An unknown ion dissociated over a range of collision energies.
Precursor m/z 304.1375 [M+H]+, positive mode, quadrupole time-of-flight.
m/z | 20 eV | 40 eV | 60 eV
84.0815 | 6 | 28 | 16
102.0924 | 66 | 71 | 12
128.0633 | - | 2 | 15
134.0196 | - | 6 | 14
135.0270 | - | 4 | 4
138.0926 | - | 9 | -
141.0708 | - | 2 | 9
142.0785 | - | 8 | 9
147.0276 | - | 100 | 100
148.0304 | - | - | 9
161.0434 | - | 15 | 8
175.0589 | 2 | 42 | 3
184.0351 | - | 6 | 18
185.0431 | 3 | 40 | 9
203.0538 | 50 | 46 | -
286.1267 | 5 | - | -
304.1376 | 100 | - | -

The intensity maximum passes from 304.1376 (C17H22NO2S+) at low energy to 147.0276 (C9H7S+) at high energy.
fragments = 203.0538 C12H11OS+, 185.0431 C12H9S+, 184.0351 C12H8S+, 175.0589 C11H11S+, 161.0434 C10H9S+, 147.0276 C9H7S+, 134.0196 C8H6S+, 102.0924 C5H12NO+
formula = C17H21NO2S
smiles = O=C(CCCc1csc2ccccc12)N1CCCC1CO
